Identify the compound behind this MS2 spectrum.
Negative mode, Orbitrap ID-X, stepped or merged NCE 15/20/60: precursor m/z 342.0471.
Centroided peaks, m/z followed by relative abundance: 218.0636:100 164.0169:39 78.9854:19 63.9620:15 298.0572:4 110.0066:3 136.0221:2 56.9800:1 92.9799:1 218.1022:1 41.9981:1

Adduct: [M-H]-
Formula: C14H17NO5S2
Smiles: CS(=O)(=O)c1ccc(CNC(=O)C2(C(=O)O)CC=CCC2)s1
